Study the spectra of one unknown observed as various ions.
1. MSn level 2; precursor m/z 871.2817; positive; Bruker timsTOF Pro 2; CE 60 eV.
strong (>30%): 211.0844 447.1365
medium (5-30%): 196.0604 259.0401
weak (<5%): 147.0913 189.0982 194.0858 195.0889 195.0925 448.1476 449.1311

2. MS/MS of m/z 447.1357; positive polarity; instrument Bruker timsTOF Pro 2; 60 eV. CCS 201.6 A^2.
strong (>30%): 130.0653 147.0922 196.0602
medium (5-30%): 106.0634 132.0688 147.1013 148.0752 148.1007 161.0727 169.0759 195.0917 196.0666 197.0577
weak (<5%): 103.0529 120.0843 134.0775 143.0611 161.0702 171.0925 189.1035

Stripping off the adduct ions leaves 424.1462 from 871.2817 as [2M+Na]+; 424.1465 from 447.1357 as [M+Na]+.
{"formula": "C23H24N2O4S", "fragments": "from the [2M+Na]+ precursor, 259.0401 C12H12NaO3S+, 211.0844 C11H12N2NaO+", "smiles": "C(C)(=O)Nc1cccc2c1N(S(=O)(=O)c1ccc(OCC)c3ccccc13)CCC2"}
